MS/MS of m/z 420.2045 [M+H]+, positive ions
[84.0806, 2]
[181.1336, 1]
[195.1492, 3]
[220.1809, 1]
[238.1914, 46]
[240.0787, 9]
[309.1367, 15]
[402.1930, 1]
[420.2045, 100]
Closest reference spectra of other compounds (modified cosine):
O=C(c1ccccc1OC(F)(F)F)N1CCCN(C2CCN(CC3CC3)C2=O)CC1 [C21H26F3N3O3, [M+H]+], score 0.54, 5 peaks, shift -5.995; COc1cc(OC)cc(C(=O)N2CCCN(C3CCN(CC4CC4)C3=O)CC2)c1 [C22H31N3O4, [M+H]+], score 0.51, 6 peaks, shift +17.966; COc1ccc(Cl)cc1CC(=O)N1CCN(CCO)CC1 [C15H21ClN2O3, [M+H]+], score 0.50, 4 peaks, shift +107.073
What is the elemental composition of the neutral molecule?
C22H30ClN3O3
What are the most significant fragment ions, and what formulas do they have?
309.1367 C16H22ClN2O2+, 240.0787 C12H15ClNO2+, 238.1914 C13H24N3O+
SMILES:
COc1ccc(CC(=O)N2CCCN(C3CCN(CC4CC4)C3=O)CC2)cc1Cl
Compound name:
3-{4-[2-(3-CHLORO-4-METHOXYPHENYL)ACETYL]-1,4-DIAZEPAN-1-YL}-1-(CYCLOPROPYLMETHYL)PYRROLIDIN-2-ONE
Instrument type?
Orbitrap ID-X
Collision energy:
NCE 20
